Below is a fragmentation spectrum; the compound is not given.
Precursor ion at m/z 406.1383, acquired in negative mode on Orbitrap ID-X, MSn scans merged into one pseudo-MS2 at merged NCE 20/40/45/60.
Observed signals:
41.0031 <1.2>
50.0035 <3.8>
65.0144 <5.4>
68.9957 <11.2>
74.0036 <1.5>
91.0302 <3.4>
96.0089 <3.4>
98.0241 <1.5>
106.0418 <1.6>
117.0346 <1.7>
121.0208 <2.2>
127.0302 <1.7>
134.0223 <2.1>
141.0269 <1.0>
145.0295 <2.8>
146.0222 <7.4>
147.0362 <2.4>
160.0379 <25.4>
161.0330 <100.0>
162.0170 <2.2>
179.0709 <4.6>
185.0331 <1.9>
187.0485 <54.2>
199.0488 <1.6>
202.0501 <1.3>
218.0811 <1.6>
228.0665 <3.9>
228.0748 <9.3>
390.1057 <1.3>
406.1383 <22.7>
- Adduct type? [M-H]-
- What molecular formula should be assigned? C20H20F3N3O3
- Top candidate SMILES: COc1ccc(CCC(=O)N2CCN(c3ccnc(C(F)(F)F)c3)C(=O)C2)cc1
- Give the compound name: 4-[3-(4-Methoxyphenyl)propanoyl]-1-[2-(trifluoromethyl)pyridin-4-yl]piperazin-2-one
